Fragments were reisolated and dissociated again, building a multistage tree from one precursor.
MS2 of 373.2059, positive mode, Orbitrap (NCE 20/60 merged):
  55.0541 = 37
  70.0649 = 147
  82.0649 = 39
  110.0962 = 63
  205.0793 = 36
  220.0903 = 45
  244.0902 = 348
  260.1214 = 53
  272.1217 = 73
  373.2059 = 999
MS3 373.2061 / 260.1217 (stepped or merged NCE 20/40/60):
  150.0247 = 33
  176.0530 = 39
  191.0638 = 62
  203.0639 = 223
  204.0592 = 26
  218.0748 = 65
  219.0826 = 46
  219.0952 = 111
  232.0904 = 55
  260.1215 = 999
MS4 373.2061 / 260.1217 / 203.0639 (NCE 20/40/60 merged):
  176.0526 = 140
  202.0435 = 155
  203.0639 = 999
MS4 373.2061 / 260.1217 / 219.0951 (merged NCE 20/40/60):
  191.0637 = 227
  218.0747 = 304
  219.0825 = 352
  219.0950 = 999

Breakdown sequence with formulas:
C20H29N4OS+, minus C6H11NO gives C14H18N3S+, minus C3H7N gives C11H11N2S+
C20H29N4OS+, minus C6H11NO gives C14H18N3S+, minus C2H3N gives C12H15N2S+
{"adduct": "[M+H]+", "formula": "C20H28N4OS", "smiles": "Cc1nc(NC2CCN(C3CCOCC3)C2)c2c3c(sc2n1)CCCC3"}
